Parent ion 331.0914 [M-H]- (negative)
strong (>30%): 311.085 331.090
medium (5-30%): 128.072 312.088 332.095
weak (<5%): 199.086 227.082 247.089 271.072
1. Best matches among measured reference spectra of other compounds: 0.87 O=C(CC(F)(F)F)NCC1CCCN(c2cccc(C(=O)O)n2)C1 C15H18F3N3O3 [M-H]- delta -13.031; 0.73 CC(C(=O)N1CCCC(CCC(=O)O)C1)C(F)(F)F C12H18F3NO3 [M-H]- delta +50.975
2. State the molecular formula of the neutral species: C14H15F3N2O4
3. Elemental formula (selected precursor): C14H14F3N2O4-
4. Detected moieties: carboxylic acid; amide; pyridine; piperidine; trifluoromethyl
5. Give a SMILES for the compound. O=C(O)C1CCN(C(=O)c2ncccc2OCC(F)(F)F)CC1
6. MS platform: Bruker timsTOF Pro 2
7. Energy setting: 20 eV
8. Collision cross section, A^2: 185.6
